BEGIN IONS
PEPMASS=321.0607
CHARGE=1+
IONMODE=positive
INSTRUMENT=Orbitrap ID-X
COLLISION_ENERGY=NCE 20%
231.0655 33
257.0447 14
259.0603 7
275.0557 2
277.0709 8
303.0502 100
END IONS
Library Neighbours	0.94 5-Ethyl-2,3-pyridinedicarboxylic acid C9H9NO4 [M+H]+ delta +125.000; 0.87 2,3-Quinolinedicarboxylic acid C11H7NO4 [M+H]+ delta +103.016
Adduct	[M+H]+
Candidate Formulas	C15H12O8 (+0.6 ppm), C10H15F3O6S (-2.3 ppm), C9H13F4N2O4P (-4.6 ppm); 45 CHNOPSFCl formulas within 5 ppm
Formula	C15H12O8
Fragments	303.0502 C15H11O7+; 257.0447 C14H9O5+; 231.0655 C13H11O4+
Class	Benzoic acids and derivatives
Smiles	COc1cc(O)c(C(=O)O)c(-c2c(C)cc(C(=O)O)oc2=O)c1
Name	alternarian acid
Main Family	Pleosporaceae
